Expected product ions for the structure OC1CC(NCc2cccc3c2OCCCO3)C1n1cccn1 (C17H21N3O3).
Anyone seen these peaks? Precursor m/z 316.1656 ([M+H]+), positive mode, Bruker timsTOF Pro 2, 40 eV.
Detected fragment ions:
**LOW** 145.0648 135.0811 115.0547 107.0860 93.0338 91.0544 77.0387
**MID** 123.0443 117.0704 107.0495 79.0542
**HIGH** 163.0759 135.0445
